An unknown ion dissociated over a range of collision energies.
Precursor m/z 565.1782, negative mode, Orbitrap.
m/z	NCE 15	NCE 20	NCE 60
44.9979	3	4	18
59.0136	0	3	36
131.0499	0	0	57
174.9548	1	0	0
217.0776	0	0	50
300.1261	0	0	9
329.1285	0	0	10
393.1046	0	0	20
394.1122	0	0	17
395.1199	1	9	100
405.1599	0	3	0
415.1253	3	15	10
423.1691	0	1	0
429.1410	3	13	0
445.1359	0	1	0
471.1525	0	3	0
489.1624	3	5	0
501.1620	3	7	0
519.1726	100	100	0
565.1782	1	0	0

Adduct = [M+HCOO]-
Fragments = 519.1726 C26H26F3N2O6-, 131.0499 C9H7O-, 59.0136 C2H3O2-, 44.9979 CHO2-
Formula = C26H27F3N2O6
Class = Organoheterocyclic compounds > Indoles and derivatives > N-alkylindoles
Name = Tezacaftor
Smiles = CC(C)(CO)c1cc2cc(NC(=O)C3(c4ccc5c(c4)OC(F)(F)O5)CC3)c(F)cc2n1CC(O)CO
